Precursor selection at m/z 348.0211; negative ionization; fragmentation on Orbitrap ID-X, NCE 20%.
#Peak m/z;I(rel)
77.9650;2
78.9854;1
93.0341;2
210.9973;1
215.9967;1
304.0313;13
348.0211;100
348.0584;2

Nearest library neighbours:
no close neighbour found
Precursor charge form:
[M-H]-
State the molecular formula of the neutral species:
C12H15NO7S2
MS2 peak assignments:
304.0313 C11H14NO5S2-
Characteristic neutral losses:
CO2 (carbon dioxide) to 304.0313
Substructures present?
carboxylic acid, sulfone, phenol, sulfonamide, benzene ring
Proposed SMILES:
CC1(NS(=O)(=O)c2ccc(O)c(C(=O)O)c2)CCS(=O)(=O)C1
